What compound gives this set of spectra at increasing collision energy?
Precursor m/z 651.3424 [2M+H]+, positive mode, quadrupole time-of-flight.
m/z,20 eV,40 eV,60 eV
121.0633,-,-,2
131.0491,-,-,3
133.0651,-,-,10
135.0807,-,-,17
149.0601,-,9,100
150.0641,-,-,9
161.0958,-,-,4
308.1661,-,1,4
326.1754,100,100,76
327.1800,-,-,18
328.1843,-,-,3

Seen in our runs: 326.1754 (C20H24NO3+) tops the low-energy scan, 149.0601 (C9H9O2+) tops the high-energy scan.
Fragments: 326.1754 C20H24NO3+, 149.0601 C9H9O2+, 135.0807 C9H11O+
Formula: C20H23NO3
Smiles: COc1ccc2c(c1)N(C(=O)c1ccc(C)c(CO)c1)CCCC2
Name: [5-(8-methoxy-2,3,4,5-tetrahydro-1H-1-benzazepine-1-carbonyl)-2-methylphenyl]methanol
